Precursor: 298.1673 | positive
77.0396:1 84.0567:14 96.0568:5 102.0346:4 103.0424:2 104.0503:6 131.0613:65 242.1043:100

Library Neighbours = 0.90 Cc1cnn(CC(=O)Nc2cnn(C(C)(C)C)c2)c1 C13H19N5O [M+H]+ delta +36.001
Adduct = [M+H]+
Neutral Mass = 297.1590
Formula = C16H19N5O
Fragments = 242.1043 C12H12N5O+, 131.0613 C8H7N2+, 104.0503 C7H6N+, 96.0568 C4H6N3+, 84.0567 C3H6N3+
Smiles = CC(C)(C)n1cc(NC(=O)CNc2ccc(C#N)cc2)cn1
Instrument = Bruker timsTOF Pro 2
Collision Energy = 20/40/60 eV combined
Ccs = 184.1
